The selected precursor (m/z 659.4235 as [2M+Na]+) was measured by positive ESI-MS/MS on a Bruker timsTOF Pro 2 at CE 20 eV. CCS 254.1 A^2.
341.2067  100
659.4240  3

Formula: C16H26N6O
